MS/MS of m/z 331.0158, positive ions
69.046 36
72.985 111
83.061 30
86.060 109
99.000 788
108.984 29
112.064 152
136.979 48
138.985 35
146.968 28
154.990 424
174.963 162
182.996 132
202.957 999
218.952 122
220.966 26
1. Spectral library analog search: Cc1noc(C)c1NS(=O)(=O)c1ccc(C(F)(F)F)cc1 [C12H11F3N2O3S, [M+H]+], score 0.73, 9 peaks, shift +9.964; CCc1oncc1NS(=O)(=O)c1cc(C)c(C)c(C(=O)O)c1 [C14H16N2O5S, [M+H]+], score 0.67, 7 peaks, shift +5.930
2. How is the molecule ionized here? [M+H]+
3. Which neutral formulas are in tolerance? C12H11ClN2O5S (+2.4 ppm), C10H16ClO6PS (-2.6 ppm), C8H10ClF2N4O4P (-3.3 ppm), C10H13ClFO7P (+4.2 ppm), C7H15Cl2F2N2O4P (-8.9 ppm); 118 CHNOPSFCl formulas within 10 ppm
4. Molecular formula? C12H11ClN2O5S
5. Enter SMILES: O=S(=O)(Nc1cnoc1CC)c1ccc(C(=O)O)c(Cl)c1
6. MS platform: Bruker timsTOF Pro 2
7. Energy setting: stepped 20/40/60 eV
8. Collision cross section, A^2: 176.6
